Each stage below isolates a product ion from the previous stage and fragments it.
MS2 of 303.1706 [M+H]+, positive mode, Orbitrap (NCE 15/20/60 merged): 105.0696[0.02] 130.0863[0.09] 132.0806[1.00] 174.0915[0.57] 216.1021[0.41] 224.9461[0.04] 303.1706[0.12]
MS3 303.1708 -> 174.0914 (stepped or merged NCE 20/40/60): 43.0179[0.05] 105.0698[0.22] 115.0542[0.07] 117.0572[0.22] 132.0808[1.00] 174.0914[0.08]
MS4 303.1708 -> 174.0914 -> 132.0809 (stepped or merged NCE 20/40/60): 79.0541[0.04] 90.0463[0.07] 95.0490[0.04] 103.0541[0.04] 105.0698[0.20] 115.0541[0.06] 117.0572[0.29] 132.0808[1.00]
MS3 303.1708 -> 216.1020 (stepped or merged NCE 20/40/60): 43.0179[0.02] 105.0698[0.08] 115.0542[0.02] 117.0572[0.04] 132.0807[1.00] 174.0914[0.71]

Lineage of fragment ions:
C17H23N2O3+ -(C6H11NO2)-> C11H12NO+ -(C2H2O)-> C9H10N+
C17H23N2O3+ -(C4H9NO)-> C13H14NO2+
- Neutral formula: C17H22N2O3
- Structure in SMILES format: CC(=O)N1CCc2ccccc2C1CC(=O)N1CC(C)(O)C1
